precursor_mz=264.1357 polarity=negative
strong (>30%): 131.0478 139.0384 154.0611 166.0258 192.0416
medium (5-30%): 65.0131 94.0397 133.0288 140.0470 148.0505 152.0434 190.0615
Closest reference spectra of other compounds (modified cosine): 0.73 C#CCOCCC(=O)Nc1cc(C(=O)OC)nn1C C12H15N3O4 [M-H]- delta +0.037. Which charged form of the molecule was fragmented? [M-H]-. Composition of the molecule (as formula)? C13H19N3O3. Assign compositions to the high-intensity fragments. 192.0416 C8H6N3O3-; 166.0258 C6H4N3O3-; 154.0611 C6H8N3O2-; 140.0470 C5H6N3O2-; 94.0397 C4H4N3-. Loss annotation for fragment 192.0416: C5H12. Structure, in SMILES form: c1(C(=O)OC)cc(NC(=O)C2CC(C)(C)C2)n(C)n1. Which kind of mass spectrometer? Bruker timsTOF Pro 2. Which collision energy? 60 eV. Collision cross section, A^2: 181.8.
